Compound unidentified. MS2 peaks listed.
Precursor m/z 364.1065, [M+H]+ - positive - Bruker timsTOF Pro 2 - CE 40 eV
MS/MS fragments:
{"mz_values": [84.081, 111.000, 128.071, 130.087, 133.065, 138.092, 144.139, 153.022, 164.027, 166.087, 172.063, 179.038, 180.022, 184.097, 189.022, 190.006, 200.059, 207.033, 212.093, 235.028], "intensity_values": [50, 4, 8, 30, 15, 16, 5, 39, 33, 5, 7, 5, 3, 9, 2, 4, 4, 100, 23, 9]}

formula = C17H18ClN3O4
smiles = O=C(O)C1CCCCN1C(=O)CCc1nc(-c2ccc(Cl)cc2)no1
